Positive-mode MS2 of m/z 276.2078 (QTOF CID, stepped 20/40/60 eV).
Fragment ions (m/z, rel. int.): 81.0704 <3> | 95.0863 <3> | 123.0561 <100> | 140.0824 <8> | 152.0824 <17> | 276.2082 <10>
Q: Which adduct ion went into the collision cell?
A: [M+H]+
Q: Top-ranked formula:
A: C16H25N3O
Q: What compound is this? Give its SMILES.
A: Cc1[nH]nc(C(=O)N2CC3(CCCC3)C2C(C)C)c1C
